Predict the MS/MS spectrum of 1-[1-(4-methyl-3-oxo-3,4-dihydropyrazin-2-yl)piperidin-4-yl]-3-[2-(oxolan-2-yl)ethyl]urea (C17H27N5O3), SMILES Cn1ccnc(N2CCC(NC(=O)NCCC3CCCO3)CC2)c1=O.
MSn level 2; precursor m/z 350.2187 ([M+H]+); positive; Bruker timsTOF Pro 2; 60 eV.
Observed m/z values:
msms = {81.0701: 101, 83.0602: 106, 109.0401: 77, 111.0556: 326, 126.0668: 85, 138.0666: 999, 164.0826: 519, 192.1136: 132}
Ion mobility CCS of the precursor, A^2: 185.2
